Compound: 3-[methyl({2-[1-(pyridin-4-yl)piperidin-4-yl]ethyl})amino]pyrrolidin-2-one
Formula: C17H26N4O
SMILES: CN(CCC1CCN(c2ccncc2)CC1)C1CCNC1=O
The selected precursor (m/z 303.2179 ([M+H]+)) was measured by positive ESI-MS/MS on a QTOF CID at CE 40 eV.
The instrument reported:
#	m/z	Height	ion
1	107.061	162	C6H7N2+
2	120.068	46	C7H8N2+
3	121.076	119	C7H9N2+
4	133.077	136	C8H9N2+
5	147.092	79	C9H11N2+
6	159.093	26	C10H11N2+
7	161.108	124	C10H13N2+
8	175.124	119	C11H15N2+
9	187.123	32	C12H15N2+
10	189.139	1000	C12H17N2+
11	204.150	42	C12H18N3+
12	209.166	29	C12H21N2O+
13	218.166	20	C13H20N3+
14	246.197	161	C15H24N3+
15	303.219	437	C17H27N4O+
